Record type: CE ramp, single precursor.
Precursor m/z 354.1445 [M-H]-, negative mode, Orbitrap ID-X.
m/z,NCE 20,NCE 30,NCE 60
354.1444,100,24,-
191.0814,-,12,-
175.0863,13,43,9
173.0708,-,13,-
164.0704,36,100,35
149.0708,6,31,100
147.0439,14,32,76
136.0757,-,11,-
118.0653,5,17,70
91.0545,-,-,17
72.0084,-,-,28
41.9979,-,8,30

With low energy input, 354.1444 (C19H20N3O4-) is the prominent product ion; with high energy input, 149.0708 (C8H9N2O-) is.
MS2 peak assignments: 191.0814 C10H11N2O2-, 175.0863 C10H11N2O-, 173.0708 C10H9N2O-, 164.0704 C9H10NO2-, 149.0708 C8H9N2O-, 136.0757 C8H10NO-, 118.0653 C8H8N-, 91.0545 C7H7-. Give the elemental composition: C19H21N3O4. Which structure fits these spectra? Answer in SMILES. c12cc(=O)n(CC(=O)NC(Cc3ccccc3)C(=O)O)nc1CCCC2.
